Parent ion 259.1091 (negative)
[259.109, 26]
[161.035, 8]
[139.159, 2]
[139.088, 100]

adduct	[M-H]-
candidate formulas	C14H16N2O3 (+1.1 ppm), C7H16N8OS (-1.5 ppm), C13H21ClO3 (-5.9 ppm), C8H18F2N2O5 (-7.7 ppm), C14H19ClF2 (+7.8 ppm); 18 CHNOPSFCl formulas within 10 ppm
formula	C14H16N2O3
precursor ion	C14H15N2O3-
rdbe	8
smiles	CC(C)(C)Cc1nc(-c2cccc(C(=O)O)c2)no1
instrument	Bruker timsTOF Pro 2
collision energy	20 eV
ccs	174.3
